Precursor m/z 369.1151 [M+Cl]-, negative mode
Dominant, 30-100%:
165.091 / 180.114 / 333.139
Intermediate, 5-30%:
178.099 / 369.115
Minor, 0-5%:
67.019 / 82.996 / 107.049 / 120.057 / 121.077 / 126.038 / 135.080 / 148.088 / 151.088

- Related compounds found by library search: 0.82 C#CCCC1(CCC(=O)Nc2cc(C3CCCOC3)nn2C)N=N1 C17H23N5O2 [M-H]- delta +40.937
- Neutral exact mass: 334.1463
- Which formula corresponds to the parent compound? C16H22N4O2S
- Fragmentation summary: 333.139 C16H21N4O2S-, 180.114 C9H14N3O-, 178.099 C9H12N3O-
- Candidate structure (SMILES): CC(NC(=O)Nc1cc(C2CCCOC2)nn1C)c1cccs1
- Instrument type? Orbitrap ID-X, MSn scans merged into one pseudo-MS2
- Energy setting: NCE 15/20/40/60 merged
